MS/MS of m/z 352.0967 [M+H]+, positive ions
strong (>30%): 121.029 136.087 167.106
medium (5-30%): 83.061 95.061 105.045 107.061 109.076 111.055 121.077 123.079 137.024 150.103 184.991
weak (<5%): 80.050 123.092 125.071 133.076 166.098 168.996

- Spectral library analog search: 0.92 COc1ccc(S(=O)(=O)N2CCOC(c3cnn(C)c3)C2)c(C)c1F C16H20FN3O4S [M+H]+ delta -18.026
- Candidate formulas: C15H17N3O5S (+1.5 ppm), C20H14FNO4 (-3.6 ppm), C11H18F5N3S2 (+9.1 ppm), C11H21Cl2F2N3O3 (-9.6 ppm); 102 CHNOPSFCl formulas within 10 ppm
- Anyone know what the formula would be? C15H17N3O5S
- Precursor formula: C15H18N3O5S+
- Give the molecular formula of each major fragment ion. 184.991 C7H5O4S+, 136.087 C7H10N3+, 121.029 C7H5O2+, 109.076 C6H9N2+, 107.061 C6H7N2+
- Connectivity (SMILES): Cn1cc(C2CN(S(=O)(=O)c3ccc4c(c3)OCO4)CCO2)cn1
- Compound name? 4-(1,3-dioxaindane-5-sulfonyl)-2-(1-methyl-1H-pyrazol-4-yl)morpholine
- Instrument: Bruker timsTOF Pro 2
- Collision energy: 40 eV
- Collision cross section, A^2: 180.4
